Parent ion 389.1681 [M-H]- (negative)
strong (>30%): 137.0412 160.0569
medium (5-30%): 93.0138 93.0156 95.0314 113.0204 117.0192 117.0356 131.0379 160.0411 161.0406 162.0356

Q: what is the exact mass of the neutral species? 390.1755
Formulas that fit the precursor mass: C21H24F2N2O3 (-0.3 ppm), C14H24F2N8OS (-2.1 ppm), C16H22F4N6O (-9.6 ppm); 105 CHNOPSFCl formulas within 10 ppm
Which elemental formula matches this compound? C21H24F2N2O3
Give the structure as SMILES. COCC(C)(NC(=O)CC(NC(C)=O)c1c(F)cccc1F)c1ccccc1
Which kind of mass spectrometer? Bruker timsTOF Pro 2
Energy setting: 60 eV
CCS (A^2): 193.2
